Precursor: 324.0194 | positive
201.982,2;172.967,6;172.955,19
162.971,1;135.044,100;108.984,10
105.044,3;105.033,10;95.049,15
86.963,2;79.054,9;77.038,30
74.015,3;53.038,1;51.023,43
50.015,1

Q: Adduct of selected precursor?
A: [M+H]+
Q: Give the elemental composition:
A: C15H11Cl2NO3
Q: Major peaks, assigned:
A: 172.955 C7H3Cl2O+, 135.044 C8H7O2+, 108.984 C6H2Cl+, 105.033 C7H5O+, 95.049 C6H7O+, 79.054 C6H7+, 77.038 C6H5+, 74.015 C6H2+
Q: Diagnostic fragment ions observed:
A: 135.044 = methylenedioxybenzyl or methoxybenzoyl; 105.033 = benzoyl; 77.038 = phenyl
Q: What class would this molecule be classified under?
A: Benzenoids > Benzene and substituted derivatives > Benzoic acids and derivatives
Q: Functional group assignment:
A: amide; benzene ring; aryl chloride
Q: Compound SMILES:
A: c1(C(=O)NCc2ccc3c(c2)OCO3)c(Cl)cccc1Cl
Q: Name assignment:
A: Alda-1
Q: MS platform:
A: Orbitrap ID-X, MSn scans merged into one pseudo-MS2
Q: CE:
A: NCE 15/20/40/60 merged
